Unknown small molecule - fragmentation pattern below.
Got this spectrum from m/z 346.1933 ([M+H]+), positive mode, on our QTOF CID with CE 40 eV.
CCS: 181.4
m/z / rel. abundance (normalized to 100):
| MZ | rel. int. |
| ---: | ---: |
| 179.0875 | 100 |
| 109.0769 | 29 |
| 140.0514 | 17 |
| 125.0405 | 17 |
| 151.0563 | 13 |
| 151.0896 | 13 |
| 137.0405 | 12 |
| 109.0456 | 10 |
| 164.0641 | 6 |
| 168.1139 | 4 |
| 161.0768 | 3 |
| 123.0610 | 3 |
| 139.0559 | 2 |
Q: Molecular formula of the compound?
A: C19H24FN3O2
Q: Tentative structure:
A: Cc1c(CCC(=O)NC2CC(C)(C)Oc3cc(F)ccc32)cnn1C
